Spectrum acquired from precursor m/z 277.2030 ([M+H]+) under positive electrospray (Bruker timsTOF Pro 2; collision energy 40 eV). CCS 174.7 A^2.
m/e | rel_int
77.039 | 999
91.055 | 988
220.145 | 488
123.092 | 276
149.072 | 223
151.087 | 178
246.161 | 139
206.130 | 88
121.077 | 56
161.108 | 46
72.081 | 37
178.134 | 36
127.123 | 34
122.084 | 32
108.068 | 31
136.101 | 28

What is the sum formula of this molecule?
C15H24N4O
Molecular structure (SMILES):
CCc1cc(C(=O)N2CC(C)N(C)C(C)C2)c(C)nn1
